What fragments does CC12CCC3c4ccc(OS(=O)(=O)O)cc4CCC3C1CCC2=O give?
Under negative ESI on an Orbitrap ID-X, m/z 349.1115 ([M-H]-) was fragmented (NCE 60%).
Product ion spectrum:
**S (> 30 %)** 269.154 [C18H21O2-]
**M (5–30 %)** 145.065	79.957
**W (≤ 5 %)** 80.964 [HO3S-]
